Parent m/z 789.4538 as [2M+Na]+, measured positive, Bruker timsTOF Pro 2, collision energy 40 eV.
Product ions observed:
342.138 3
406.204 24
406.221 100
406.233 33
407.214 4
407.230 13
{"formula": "C21H29N5O2", "fragments": "406.221 C21H29N5NaO2+"}
